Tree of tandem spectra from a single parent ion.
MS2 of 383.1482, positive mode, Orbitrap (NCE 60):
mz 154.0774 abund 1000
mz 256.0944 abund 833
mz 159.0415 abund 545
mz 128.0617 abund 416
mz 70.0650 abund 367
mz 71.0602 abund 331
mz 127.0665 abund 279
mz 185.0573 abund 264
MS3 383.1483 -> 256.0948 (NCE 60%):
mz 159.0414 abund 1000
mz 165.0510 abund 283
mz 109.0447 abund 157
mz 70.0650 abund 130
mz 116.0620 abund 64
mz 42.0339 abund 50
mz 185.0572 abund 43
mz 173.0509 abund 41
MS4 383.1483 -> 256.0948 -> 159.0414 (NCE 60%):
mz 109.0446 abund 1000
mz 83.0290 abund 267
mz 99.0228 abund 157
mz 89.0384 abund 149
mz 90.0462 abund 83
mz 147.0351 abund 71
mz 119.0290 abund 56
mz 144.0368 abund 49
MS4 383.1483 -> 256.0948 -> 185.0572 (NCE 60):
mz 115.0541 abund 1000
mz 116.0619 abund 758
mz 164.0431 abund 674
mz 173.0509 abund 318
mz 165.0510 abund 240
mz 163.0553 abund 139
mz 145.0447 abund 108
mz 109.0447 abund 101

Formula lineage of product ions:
C18H19F4N4O+ -(C5H6FN3)-> C13H13F3NO+ -(C5H7NO)-> C8H6F3+
By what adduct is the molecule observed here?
[M+H]+
Q: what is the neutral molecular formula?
C18H18F4N4O
Structure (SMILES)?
Cc1ncnc(N2CCN(C(=O)Cc3cccc(C(F)(F)F)c3)CC2)c1F
